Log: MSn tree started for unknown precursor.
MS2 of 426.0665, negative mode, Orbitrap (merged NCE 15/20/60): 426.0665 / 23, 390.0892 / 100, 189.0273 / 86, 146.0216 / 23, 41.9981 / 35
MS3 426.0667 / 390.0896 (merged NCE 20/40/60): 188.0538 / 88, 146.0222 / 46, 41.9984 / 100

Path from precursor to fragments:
C19H16ClF3N3OS-, minus ClH gives C19H15F3N3OS-
1. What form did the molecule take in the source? [M+Cl]-
2. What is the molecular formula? C19H16F3N3OS
3. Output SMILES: Cc1sc(CCNC(=O)c2ccc(C(F)(F)F)nc2)nc1-c1ccccc1
